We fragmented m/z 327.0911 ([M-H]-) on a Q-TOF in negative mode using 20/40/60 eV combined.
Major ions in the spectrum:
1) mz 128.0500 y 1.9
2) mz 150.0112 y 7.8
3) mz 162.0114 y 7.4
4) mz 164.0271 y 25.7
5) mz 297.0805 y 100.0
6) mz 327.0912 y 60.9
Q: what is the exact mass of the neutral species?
328.0979
Provide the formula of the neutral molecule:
C18H17ClN2O2
Translate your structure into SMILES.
O=C(Cc1c[nH]c2ccc(Cl)cc12)NC(CO)c1ccccc1
